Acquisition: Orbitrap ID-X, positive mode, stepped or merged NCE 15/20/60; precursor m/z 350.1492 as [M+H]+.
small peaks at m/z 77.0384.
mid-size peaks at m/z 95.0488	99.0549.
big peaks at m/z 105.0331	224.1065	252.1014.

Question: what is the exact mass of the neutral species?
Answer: 349.1426
Question: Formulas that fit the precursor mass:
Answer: C14H20N7O2P (+0.9 ppm), C20H19N3O3 (-2.1 ppm), C13H24FN5OS2 (+3.7 ppm), C15H22F3N3OS (-4.7 ppm), C12H26ClF2N3O2S (+4.8 ppm); 33 CHNOPSFCl formulas within 5 ppm
Question: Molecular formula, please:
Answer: C20H19N3O3
Question: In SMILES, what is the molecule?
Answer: Cc1cc(NC(=O)C(Cc2ccccc2)NC(=O)c2ccccc2)no1
